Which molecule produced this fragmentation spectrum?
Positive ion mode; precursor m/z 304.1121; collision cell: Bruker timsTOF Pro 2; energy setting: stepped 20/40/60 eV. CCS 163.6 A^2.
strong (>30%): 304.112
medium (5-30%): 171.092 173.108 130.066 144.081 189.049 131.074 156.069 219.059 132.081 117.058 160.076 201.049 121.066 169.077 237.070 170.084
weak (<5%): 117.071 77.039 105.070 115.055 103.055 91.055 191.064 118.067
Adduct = [M+H]+
Neutral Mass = 303.1041
Precursor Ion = C15H18N3O2S+
Fragments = 189.049 C10H9N2S+; 173.108 C11H13N2+; 171.092 C11H11N2+
Diagnostic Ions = 77.039 = phenyl
Formula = C15H17N3O2S
Rdbe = 9
Groups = nitrile; benzene ring; imidazole
Smiles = Cc1cccc(-n2ccnc2S(=O)(=O)CCCC#N)c1C
